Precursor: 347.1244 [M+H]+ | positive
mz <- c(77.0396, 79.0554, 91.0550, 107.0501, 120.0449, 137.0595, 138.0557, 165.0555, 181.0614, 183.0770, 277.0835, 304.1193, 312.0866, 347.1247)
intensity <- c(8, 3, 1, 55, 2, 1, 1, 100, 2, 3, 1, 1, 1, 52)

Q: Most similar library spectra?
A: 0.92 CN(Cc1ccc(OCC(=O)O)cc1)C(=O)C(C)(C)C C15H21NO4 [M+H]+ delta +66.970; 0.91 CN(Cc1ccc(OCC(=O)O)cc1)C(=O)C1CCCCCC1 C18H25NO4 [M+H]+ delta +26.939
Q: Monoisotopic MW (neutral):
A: 346.1165
Q: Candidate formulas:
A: C17H18N2O6 (+1.8 ppm), C23H19FS (-5.9 ppm), C11H23ClN2O8 (+8.2 ppm), C13H20ClFN6S (+8.2 ppm); 89 CHNOPSFCl formulas within 10 ppm
Q: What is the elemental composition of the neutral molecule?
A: C17H18N2O6
Q: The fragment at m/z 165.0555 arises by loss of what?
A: C8H10N2O3
Q: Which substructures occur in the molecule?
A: carboxylic acid, amide, benzene ring
Q: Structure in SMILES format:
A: O=C(O)COc1cccc(CNC(=O)c2ncoc2C2CCCO2)c1
Q: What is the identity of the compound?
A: 2-[3-({[5-(oxolan-2-yl)-1,3-oxazol-4-yl]formamido}methyl)phenoxy]acetic acid
Q: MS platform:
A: Bruker timsTOF Pro 2
Q: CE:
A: stepped 20/40/60 eV
Q: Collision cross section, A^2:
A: 176.7
